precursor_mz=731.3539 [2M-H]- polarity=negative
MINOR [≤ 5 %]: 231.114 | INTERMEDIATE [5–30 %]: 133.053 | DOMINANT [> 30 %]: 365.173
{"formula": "C19H22N6O2", "smiles": "c1(NC(=O)C(C)CC)cccc(CNC(=O)c2nc3nccc(C)n3n2)c1", "instrument": "Bruker timsTOF Pro 2", "collision_energy": "20/40/60 eV combined", "ccs": "263.0"}
